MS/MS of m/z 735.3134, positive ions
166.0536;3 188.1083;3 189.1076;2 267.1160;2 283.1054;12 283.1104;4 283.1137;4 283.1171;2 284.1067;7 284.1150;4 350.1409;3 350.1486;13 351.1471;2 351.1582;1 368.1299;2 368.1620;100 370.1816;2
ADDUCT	[2M+H]+
FORMULA	C20H21N3O4
FRAGMENTS	368.1620 C20H22N3O4+, 350.1486 C20H20N3O3+
SMILES	Cc1ncc(C(=O)O)cc1C(=O)NCc1ccc(CN2CCCC2=O)cc1
INSTRUMENT	Bruker timsTOF Pro 2
COLLISION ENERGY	40 eV
